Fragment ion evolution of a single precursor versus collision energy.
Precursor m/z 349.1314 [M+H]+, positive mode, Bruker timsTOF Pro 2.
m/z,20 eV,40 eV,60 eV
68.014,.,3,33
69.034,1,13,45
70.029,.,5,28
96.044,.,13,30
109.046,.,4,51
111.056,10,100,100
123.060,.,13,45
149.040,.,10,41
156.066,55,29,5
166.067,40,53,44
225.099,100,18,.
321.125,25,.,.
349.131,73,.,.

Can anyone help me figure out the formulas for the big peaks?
225.099 C9H13N4O3+; 166.067 C9H9FNO+; 149.040 C9H6FO+; 123.060 C8H8F+; 109.046 C7H6F+; 70.029 C3H4NO+; 69.034 C4H5O+; 68.014 C3H2NO+
Elemental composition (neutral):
C16H17FN4O4
Annotation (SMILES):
O=C(c1cn(C2COCC2O)nn1)N1CCOc2cccc(F)c2C1
